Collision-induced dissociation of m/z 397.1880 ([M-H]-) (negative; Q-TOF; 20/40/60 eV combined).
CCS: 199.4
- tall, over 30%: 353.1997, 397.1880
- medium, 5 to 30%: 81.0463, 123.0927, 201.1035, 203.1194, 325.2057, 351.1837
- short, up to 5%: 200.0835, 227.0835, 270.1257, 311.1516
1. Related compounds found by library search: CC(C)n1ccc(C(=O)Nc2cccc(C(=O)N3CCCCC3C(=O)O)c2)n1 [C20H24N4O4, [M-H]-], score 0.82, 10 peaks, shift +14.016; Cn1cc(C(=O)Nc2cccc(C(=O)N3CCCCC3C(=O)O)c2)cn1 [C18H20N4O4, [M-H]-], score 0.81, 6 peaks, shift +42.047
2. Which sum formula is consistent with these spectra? C21H26N4O4
3. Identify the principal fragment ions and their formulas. 353.1997 C20H25N4O2-; 351.1837 C20H23N4O2-; 325.2057 C19H25N4O-; 203.1194 C12H15N2O-; 201.1035 C12H13N2O-; 200.0835 C11H10N3O-; 123.0927 C7H11N2-; 81.0463 C4H5N2-
4. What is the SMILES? Cc1nn(C(C)C)cc1C(=O)Nc1cccc(C(=O)N2CCCCC2C(=O)O)c1
